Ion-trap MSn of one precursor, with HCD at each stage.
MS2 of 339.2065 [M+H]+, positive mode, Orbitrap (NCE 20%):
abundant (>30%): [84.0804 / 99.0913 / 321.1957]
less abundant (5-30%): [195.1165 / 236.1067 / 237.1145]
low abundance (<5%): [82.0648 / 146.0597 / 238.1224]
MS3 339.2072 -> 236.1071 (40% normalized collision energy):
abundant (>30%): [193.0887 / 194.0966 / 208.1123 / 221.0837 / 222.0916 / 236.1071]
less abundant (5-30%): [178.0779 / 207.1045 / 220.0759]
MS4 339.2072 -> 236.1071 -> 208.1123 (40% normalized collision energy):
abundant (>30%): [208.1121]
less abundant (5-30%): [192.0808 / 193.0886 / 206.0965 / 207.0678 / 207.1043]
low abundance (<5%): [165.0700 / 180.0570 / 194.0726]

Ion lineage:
C21H27N2O2+ -(C5H13NO)-> C16H14NO+ -(CO)-> C15H14N+
formula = C21H26N2O2
class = Diphenylmethanes
smiles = C(=O)(NN1CCCCC1)C(O)(c1cccc(C)c1)c1cccc(C)c1
